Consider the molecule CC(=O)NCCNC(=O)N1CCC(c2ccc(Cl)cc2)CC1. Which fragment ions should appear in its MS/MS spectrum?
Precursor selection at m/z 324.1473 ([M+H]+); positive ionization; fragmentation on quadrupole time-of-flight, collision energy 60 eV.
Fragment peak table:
85.077[4%]  87.056[37%]  89.039[5%]  115.055[19%]  116.062[17%]  125.016[100%]
128.063[18%]  129.070[56%]  137.016[5%]  139.031[6%]  143.086[8%]  144.094[17%]
151.031[11%]  196.089[6%]
Ion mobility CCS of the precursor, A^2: 184.8
